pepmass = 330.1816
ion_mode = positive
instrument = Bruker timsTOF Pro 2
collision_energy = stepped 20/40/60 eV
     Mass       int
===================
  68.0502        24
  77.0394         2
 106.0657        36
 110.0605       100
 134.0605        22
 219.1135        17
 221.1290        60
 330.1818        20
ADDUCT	[M+H-H2O]+
CANDIDATE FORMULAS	C18H25N3O4 (+1.1 ppm), C12H26N7O3P (+4.1 ppm), C16H30FN3S2 (-4.7 ppm), C16H22FN7O (-6.0 ppm), C18H25F4NO (-6.7 ppm); 34 CHNOPSFCl formulas within 10 ppm
FORMULA	C18H25N3O4
PRECURSOR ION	C18H24N3O3+
SMILES	NC(=O)c1cc(OC2CCN(CC3CCC4(COC4)O3)CC2)ccn1
